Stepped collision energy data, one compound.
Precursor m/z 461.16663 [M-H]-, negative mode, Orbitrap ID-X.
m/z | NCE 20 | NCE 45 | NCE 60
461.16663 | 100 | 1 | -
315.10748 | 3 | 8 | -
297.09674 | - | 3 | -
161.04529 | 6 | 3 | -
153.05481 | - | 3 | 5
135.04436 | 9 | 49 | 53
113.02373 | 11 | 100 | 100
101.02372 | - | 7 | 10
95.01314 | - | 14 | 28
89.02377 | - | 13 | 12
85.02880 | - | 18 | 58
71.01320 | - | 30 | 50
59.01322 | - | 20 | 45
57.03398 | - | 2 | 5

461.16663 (C20H29O12-) is most intense at low collision energy but is overtaken by 113.02373 (C5H5O3-) at high collision energy.
Q: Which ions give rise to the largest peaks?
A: 135.04436 C8H7O2-; 113.02373 C5H5O3-; 95.01314 C5H3O2-; 89.02377 C3H5O3-; 85.02880 C4H5O2-; 71.01320 C3H3O2-; 59.01322 C2H3O2-
Q: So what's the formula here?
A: C20H30O12
Q: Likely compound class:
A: Organic oxygen compounds > Organooxygen compounds
Q: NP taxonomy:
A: Shikimates and Phenylpropanoids; Phenylethanoids (C6-C2)
Q: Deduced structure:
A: CC1OC(OC2C(O)C(CO)OC(OCCc3ccc(O)c(O)c3)C2O)C(O)C(O)C1O
Q: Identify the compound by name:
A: Verbasoside
